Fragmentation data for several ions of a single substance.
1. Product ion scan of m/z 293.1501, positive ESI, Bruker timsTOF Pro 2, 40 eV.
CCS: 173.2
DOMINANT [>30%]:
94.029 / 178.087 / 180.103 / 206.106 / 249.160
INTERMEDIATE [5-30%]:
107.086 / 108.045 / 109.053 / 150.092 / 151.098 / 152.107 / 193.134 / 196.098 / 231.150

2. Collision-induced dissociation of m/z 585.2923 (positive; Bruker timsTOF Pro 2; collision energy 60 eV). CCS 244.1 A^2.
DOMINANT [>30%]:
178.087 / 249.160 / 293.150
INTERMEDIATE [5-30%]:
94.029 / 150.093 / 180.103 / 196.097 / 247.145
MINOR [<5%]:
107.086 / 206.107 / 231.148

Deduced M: 292.1428 from 293.1501 as [M+H]+; 292.1425 from 585.2923 as [2M+H]+.
Q: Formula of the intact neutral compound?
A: C15H20N2O4
Q: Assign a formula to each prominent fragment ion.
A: from the [M+H]+ precursor, 249.160 C14H21N2O2+; 206.106 C11H14N2O2+; 180.103 C10H14NO2+; 178.087 C10H12NO2+; 94.029 C5H4NO+
Q: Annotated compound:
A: (2S)-1-[2-hydroxy-6-(2-methylpropyl)pyridine-4-carbonyl]pyrrolidine-2-carboxylic acid
Q: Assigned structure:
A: CC(C)Cc1cc(C(=O)N2CCCC2C(=O)O)cc(O)n1
